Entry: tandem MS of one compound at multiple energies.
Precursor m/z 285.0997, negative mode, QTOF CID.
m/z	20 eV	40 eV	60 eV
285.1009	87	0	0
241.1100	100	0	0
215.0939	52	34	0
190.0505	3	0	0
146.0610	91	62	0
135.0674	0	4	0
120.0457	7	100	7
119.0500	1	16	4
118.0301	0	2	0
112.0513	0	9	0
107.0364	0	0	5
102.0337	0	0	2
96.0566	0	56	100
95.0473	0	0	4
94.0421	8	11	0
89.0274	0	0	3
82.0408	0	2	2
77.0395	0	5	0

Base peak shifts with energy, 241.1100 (C13H13N4O-) first, then 96.0566 (C4H6N3-) at the top of the ramp.
1. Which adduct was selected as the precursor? [M-H]-
2. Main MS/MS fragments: 241.1100 C13H13N4O-; 215.0939 C11H11N4O-; 146.0610 C9H8NO-; 120.0457 C7H6NO-; 96.0566 C4H6N3-; 94.0421 C4H4N3-
3. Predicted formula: C14H14N4O3
4. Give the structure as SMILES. Cc1nnc2n1CCN(C(=O)c1cccc(C(=O)O)c1)C2
